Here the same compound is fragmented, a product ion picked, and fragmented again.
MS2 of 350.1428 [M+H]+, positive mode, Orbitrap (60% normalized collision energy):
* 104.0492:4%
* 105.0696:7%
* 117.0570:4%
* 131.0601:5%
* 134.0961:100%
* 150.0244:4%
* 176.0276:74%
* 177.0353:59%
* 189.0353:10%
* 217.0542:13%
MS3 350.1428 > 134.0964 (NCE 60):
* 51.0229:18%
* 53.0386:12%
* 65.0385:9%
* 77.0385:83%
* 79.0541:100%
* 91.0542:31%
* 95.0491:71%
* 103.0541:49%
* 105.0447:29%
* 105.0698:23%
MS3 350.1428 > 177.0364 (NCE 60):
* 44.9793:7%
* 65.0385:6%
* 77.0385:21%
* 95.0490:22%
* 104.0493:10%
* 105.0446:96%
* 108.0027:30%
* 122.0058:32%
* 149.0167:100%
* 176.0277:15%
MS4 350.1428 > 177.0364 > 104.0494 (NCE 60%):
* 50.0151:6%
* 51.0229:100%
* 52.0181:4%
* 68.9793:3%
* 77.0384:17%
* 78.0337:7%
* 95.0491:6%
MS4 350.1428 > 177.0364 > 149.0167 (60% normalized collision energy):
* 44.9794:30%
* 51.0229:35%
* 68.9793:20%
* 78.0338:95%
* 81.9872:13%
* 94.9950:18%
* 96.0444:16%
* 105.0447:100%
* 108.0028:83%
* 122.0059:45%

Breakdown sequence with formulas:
C19H20N5S+ -(C10H8N4S)-> C9H12N+
C19H20N5S+ -(C11H13N2)-> C8H7N3S+ -(CHN2S)-> C7H6N+
C19H20N5S+ -(C11H13N2)-> C8H7N3S+ -(CH2N)-> C7H5N2S+
{"formula": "C19H19N5S", "smiles": "Cc1ccc(NCc2nnc(SCC#N)n2-c2ccccc2)c(C)c1", "name": "({5-[(2,4-dimethylanilino)methyl]-4-phenyl-4H-1,2,4-triazol-3-yl}sulfanyl)acetonitrile"}
